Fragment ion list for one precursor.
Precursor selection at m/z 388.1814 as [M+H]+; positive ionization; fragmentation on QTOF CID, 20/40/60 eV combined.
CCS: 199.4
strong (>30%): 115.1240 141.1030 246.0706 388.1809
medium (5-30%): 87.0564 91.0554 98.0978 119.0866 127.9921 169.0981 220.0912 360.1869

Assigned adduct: [M+H]+. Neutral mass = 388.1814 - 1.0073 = 387.1741 Da.
80 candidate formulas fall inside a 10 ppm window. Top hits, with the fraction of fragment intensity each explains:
C10H27FN9O2PS +2.9 ppm, 100%
C19H25N5O2S +3.2 ppm, 100%
C15H25N5O7 -3.3 ppm, 96%
C18H27ClFN3O3 +4.2 ppm, 100%
C17H27FN3O4P +4.7 ppm, 100%
Candidate C19H25N5O2S preferred (+3.2 ppm, RDBE 10); candidates such as C18H27ClFN3O3 achieve the same coverage only with more heteroatom kinds.
Sub-formulas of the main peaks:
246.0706 C12H12N3OS+, loss of C7H14N2O
220.0912 C11H14N3S+, loss of C8H12N2O2
141.1030 C7H13N2O+, loss of C12H13N3OS
119.0866 C9H11+, loss of C10H15N5O2S
115.1240 C6H15N2+, loss of C13H11N3O2S
Possible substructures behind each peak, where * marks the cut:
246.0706 *C(=O)Nc1nnc(C(C)(C)c2ccccc2)s1
220.0912 *Nc1nnc(C(C)(C)c2ccccc2)s1
141.1030 *N1CCNC(=O)C1C(C)C
119.0866 *C(C)(C)c1ccccc1
On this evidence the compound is 3-oxo-N-[5-(2-phenylpropan-2-yl)-1,3,4-thiadiazol-2-yl]-2-(propan-2-yl)piperazine-1-carboxamide (C19H25N5O2S), SMILES CC(C)C1C(=O)NCCN1C(=O)Nc1nnc(C(C)(C)c2ccccc2)s1.
